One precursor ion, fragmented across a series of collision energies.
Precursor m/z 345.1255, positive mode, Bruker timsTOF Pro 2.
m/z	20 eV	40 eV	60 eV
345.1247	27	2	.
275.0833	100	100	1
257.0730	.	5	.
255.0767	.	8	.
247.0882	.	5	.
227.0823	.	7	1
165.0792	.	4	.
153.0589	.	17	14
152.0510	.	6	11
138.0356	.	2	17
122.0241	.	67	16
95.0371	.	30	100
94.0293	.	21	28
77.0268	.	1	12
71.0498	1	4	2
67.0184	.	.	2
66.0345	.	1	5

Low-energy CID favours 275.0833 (C14H12FN2O3+), whereas high-energy CID favours 95.0371 (C5H5NO+).
ADDUCT: [M+H]+
FRAGMENTS: 275.0833 C14H12FN2O3+; 153.0589 C8H8FNO+; 152.0510 C8H7FNO+; 138.0356 C7H5FNO+; 122.0241 C6H4NO2+; 95.0371 C5H5NO+
FORMULA: C18H17FN2O4
SMILES: c1c(C(=O)N2CCOc3cccc(F)c32)ccnc1OC1CCOC1
NAME: 5-fluoro-4-[2-(oxolan-3-yloxy)pyridine-4-carbonyl]-3,4-dihydro-2H-1,4-benzoxazine
